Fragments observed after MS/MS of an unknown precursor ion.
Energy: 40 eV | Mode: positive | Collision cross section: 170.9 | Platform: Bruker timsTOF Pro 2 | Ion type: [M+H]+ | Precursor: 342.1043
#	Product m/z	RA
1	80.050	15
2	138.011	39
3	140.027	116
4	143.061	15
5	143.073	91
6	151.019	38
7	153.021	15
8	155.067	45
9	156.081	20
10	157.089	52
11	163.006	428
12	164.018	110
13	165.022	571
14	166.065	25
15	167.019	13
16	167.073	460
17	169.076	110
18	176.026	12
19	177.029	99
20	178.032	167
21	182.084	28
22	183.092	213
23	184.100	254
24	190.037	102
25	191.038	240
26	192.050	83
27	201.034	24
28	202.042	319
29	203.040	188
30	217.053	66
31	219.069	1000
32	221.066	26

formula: C15H20ClN3O2S
smiles: CCN(C1CCN(c2c(Cl)cccc2C#N)CC1)S(C)(=O)=O
